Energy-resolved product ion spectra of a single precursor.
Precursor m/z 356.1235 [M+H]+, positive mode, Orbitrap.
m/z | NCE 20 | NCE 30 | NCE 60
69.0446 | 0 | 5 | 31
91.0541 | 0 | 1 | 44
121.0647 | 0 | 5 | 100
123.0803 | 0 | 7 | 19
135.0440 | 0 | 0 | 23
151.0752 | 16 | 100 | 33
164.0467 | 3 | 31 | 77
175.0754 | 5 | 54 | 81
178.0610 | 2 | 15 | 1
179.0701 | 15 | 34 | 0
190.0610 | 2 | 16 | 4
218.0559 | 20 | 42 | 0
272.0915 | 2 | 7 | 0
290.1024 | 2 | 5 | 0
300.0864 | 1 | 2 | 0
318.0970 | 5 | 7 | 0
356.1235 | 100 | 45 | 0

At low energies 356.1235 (C18H18N3O5+) dominates the spectrum; 121.0647 (C8H9O+) does so at high energies.
Which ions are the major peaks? 218.0559 C10H8N3O3+; 190.0610 C9H8N3O2+; 179.0701 C10H11O3+; 178.0610 C8H8N3O2+; 164.0467 C9H8O3+; 151.0752 C9H11O2+; 135.0440 C8H7O2+; 123.0803 C8H11O+. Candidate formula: C18H17N3O5. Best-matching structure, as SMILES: c1(C)noc(-c2cccn(CC(=O)c3cc(OC)ccc3OC)c2=O)n1.
